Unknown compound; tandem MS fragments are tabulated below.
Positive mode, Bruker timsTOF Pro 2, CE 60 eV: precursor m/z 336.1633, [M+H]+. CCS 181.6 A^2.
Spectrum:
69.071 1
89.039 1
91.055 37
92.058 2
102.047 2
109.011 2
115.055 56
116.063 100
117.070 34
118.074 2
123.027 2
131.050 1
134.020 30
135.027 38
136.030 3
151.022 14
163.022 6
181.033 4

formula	C18H25NO3S
smiles	CC1CCC(NC(=O)C2CCS(=O)(=O)c3ccccc32)CC1C
